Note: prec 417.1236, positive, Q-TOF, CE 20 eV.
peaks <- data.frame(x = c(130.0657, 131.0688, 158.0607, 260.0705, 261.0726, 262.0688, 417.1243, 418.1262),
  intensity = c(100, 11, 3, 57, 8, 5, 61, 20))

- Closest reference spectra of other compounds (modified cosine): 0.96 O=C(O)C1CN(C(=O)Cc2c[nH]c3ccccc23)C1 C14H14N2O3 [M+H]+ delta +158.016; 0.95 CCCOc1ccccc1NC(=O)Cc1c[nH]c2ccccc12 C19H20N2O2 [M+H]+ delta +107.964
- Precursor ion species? [M+H]+
- Neutral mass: 416.1154
- Neutral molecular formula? C19H20N4O5S
- What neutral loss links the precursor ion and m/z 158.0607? C9H13N3O4S
- Anything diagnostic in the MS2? 130.0657 = indolylmethyl (quinolinium)
- Substructures: amide; sulfonamide; benzene ring; indole; piperazine; furan
- Output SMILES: c1cc(S(=O)(=O)N2CCN(C(=O)Cc3c[nH]c4ccccc34)CC2)oc1C(N)=O
